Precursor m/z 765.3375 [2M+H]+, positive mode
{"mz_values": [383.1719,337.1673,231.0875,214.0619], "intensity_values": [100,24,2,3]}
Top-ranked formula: C20H22N4O4. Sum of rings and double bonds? 12. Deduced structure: NC(=O)c1cc(C(=O)N2C(C(=O)O)CC3CCCCC32)nn1-c1ccccc1. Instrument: Bruker timsTOF Pro 2. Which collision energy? 40 eV. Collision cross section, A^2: 272.6.
